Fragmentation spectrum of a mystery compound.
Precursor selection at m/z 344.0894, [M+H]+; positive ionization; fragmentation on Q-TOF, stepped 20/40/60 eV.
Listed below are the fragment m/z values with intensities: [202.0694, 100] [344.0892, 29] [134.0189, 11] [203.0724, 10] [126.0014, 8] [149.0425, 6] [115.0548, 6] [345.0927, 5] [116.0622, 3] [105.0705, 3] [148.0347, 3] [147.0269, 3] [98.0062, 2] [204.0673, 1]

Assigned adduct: [M+H]+. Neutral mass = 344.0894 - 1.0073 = 343.0821 Da.
Taking C17H17N3OS2 from the 89 candidates at 10 ppm (+2.4 ppm error, RDBE 11).
Fragments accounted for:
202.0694 C12H12NS+, loss of C5H6N2OS
126.0014 C5H4NOS+, loss of C12H14N2S
Substructures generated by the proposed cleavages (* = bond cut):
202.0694 *CCc1nc(-c2ccccc2)c(C)s1
126.0014 *C(=O)c1scnc1C
On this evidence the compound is 4-methyl-N-[2-(5-methyl-4-phenyl-1,3-thiazol-2-yl)ethyl]-1,3-thiazole-5-carboxamide (C17H17N3OS2), SMILES Cc1ncsc1C(=O)NCCc1nc(-c2ccccc2)c(C)s1.
